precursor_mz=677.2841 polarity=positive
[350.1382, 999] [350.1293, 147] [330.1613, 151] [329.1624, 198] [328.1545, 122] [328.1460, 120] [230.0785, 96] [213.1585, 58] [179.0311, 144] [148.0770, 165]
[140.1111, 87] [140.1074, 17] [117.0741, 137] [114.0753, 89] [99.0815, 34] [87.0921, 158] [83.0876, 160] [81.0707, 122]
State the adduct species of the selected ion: [2M+Na]+. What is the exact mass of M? 327.1471. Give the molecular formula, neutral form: C19H21NO4. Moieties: carboxylic acid, amide, benzene ring. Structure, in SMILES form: CCN(C(=O)c1ccc(OCC(=O)O)cc1)c1cc(C)cc(C)c1. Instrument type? Bruker timsTOF Pro 2. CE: 60 eV. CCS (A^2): 268.2.
